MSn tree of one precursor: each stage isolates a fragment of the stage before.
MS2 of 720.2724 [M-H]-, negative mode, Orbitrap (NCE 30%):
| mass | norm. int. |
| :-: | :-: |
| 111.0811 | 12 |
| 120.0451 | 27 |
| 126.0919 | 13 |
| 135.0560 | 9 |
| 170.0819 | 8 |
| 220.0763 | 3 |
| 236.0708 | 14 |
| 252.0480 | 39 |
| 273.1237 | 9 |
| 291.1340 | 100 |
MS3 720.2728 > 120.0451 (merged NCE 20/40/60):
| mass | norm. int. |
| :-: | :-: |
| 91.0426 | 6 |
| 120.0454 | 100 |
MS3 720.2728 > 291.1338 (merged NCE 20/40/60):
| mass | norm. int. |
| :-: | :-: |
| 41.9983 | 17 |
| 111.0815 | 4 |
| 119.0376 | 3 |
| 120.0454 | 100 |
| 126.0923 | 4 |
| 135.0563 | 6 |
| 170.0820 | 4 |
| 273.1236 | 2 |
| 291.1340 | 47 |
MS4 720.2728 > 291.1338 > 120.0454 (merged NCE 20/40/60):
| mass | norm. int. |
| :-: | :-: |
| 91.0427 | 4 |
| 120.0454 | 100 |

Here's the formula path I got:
C41H42N3O7S- -(C34H36N2O6S)-> C7H6NO-
C41H42N3O7S- -(C26H23NO3S)-> C15H19N2O4- -(C8H13NO3)-> C7H6NO-
Predicted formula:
C41H43N3O7S
Which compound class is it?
Azoles / Oxazoles
Assigned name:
Tubacin
Write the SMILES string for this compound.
O=C(CCCCCCC(=O)Nc1ccc(C2OC(CSc3nc(-c4ccccc4)c(-c4ccccc4)o3)CC(c3ccc(CO)cc3)O2)cc1)NO
